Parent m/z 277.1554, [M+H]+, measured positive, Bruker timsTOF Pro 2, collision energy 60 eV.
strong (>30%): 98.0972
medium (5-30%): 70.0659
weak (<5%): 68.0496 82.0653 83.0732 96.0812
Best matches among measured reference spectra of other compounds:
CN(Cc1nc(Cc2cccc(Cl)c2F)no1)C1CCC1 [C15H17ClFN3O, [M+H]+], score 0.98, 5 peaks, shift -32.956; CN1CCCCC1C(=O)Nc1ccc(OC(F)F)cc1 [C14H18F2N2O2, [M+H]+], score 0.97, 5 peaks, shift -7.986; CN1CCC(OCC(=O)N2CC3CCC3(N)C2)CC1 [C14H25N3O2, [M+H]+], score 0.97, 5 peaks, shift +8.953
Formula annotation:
C15H20N2O3
Peak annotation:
98.0972 C6H12N+; 96.0812 C6H10N+; 70.0659 C4H8N+
Hydrogen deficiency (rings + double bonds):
7
Assigned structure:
Cc1ccc(NC(=O)C2CCCCN2C)cc1C(=O)O
Molecule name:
2-methyl-5-(1-methylpiperidine-2-amido)benzoic acid
